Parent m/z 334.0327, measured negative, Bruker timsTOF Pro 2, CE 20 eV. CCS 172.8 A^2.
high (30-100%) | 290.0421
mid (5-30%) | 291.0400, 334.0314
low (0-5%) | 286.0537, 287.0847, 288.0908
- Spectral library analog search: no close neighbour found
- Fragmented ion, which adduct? [M-H]-
- What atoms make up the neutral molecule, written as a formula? C13H15ClFNO4S
- Main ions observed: 290.0421 C12H14ClFNO2S-
- Enter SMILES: CC1(C(=O)O)CCCN(S(=O)(=O)c2cc(F)ccc2Cl)C1
